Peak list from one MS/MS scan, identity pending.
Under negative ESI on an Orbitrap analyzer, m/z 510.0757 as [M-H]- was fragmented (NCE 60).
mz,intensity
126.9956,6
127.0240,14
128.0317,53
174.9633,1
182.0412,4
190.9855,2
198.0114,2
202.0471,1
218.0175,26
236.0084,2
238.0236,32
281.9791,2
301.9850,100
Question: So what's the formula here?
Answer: C24H21ClF3NO4S
Question: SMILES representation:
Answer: C(=O)(O)CCCc1cc(F)ccc1C(C)N(c1cc(F)ccc1F)S(=O)(=O)c1ccc(Cl)cc1
